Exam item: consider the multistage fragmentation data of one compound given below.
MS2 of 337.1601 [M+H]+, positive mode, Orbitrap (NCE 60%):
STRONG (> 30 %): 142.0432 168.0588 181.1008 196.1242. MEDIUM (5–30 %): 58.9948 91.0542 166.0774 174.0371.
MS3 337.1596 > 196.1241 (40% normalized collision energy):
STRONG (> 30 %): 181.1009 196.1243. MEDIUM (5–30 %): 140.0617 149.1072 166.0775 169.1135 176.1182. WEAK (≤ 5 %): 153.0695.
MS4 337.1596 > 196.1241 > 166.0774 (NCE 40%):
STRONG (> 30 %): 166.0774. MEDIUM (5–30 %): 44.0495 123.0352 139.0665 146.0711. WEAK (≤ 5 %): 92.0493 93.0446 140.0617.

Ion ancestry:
C15H22FN6S+ -(C5H7N3S)-> C10H15FN3+ -(C2H6)-> C8H9FN3+
formula	C15H21FN6S
smiles	Cc1nnc(N2CCN(c3ncnc(C(C)(C)C)c3F)CC2)s1
name	4-Tert-butyl-5-fluoro-6-(4-(5-methyl-1,3,4-thiadiazol-2-yl)piperazin-1-yl)pyrimidine
